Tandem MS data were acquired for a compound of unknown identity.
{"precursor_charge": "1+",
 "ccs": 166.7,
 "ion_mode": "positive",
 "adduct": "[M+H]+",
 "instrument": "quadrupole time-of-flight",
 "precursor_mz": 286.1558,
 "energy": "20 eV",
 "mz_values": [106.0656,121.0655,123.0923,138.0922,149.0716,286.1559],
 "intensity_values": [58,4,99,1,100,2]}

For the [M+H]+ case the neutral comes to 286.1558 - 1.0073 = 285.1485 Da.
Elemental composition C16H19N3O2 (+2.8 ppm, RDBE 9), picked from 21 formulas within 10 ppm.
Explained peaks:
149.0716 C8H9N2O+, loss of C8H11NO
123.0923 C7H11N2+, loss of C9H9NO2
121.0655 C8H9O+, loss of C8H11N3O
106.0656 C7H8N+, loss of C9H12N2O2
Annotated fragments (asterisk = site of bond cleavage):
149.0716 *C(=O)NC(C)c1ccccn1
123.0923 *NC(C)c1ccccn1
121.0655 *Cc1cccc(OC)c1
106.0656 *C(C)c1ccccn1
Structure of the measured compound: 3-[(3-methoxyphenyl)methyl]-1-[1-(pyridin-2-yl)ethyl]urea, C16H19N3O2, COc1cccc(CNC(=O)NC(C)c2ccccn2)c1.
